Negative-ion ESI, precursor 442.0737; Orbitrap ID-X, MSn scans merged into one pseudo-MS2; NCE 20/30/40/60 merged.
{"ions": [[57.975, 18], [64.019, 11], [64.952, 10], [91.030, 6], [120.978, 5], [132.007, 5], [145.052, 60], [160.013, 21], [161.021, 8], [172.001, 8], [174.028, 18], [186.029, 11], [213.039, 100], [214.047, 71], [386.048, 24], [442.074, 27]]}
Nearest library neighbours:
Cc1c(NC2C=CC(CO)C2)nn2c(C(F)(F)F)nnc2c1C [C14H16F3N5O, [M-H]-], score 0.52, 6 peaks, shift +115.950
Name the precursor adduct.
[M-H]-
Which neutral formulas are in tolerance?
C16H16F3N7OS2 (0.0 ppm), C15H23FNO9PS (-1.2 ppm), C14H13F3N9O3P (-4.8 ppm); 149 CHNOPSFCl formulas within 5 ppm
Molecular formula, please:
C16H16F3N7OS2
Which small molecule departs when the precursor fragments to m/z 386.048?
C3H4O
Ring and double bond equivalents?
11
Annotated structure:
CCC(=O)N(c1nnc(Sc2nn3c(C(F)(F)F)nnc3c(C)c2C)s1)C1CC1
